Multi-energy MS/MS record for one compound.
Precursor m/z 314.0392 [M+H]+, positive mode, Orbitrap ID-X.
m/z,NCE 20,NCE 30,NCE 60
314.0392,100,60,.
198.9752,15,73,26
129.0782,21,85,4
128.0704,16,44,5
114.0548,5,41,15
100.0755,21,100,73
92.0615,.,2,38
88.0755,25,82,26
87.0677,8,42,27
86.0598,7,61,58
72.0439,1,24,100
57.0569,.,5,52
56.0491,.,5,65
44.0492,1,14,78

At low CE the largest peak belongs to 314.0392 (C13H17BrNO3+); by high CE, 72.0439 (C3H6NO+) is largest.
1. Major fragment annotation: 198.9752 C8H8BrO+, 129.0782 C6H11NO2+, 128.0704 C6H10NO2+, 114.0548 C5H8NO2+, 100.0755 C5H10NO+, 92.0615 C7H8+, 88.0755 C4H10NO+, 87.0677 C4H9NO+
2. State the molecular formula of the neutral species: C13H16BrNO3
3. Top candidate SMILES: Cc1ccc(OCC(=O)N2CCOCC2)c(Br)c1
